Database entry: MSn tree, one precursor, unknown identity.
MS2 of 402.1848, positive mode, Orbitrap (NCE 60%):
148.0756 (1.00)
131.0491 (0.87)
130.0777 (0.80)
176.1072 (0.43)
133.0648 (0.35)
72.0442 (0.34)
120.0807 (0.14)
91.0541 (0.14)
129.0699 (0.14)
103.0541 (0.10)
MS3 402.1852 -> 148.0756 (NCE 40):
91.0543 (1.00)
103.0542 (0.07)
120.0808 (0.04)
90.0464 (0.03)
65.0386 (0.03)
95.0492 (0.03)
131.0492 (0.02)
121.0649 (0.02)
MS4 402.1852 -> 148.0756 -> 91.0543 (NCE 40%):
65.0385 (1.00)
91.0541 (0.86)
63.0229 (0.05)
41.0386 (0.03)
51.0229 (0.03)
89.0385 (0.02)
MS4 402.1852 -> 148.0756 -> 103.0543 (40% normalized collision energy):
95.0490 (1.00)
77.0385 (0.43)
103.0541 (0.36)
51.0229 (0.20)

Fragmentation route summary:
C21H28N3O3S+ -(C12H18N2O2S)-> C9H10NO+ -(C2H3NO)-> C7H7+
C21H28N3O3S+ -(C12H18N2O2S)-> C9H10NO+ -(CH3NO)-> C8H7+
adduct: [M+H]+
formula: C21H27N3O3S
smiles: CN(C)C(=O)c1cccc(CCNC2CCCc3ccc(S(N)(=O)=O)cc32)c1
